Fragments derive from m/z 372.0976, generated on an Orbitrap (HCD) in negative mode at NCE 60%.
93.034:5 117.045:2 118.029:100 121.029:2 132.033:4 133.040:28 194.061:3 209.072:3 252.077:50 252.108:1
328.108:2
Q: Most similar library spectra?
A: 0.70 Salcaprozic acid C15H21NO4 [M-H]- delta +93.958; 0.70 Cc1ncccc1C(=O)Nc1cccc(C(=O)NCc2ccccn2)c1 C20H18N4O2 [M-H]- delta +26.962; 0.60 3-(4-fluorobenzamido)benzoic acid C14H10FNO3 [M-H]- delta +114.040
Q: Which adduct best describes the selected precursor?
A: [M-H]-
Q: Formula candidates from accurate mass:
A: C15H16N7O3P (-0.9 ppm), C10H17F2N5O8 (+1.0 ppm), C11H13F2N9O4 (-2.6 ppm), C21H15N3O4 (-3.7 ppm), C16H18ClF6N (+4.5 ppm); 60 CHNOPSFCl formulas within 5 ppm
Q: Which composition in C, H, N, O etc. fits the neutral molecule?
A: C21H15N3O4
Q: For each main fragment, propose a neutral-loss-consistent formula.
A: 252.077 C14H10N3O2-, 93.034 C6H5O-
Q: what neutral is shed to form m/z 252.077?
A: C7H4O2
Q: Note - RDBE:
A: 16
Q: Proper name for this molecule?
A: Deferasirox
Q: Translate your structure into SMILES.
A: O=C(O)c1ccc(-n2nc(-c3ccccc3O)nc2-c2ccccc2O)cc1
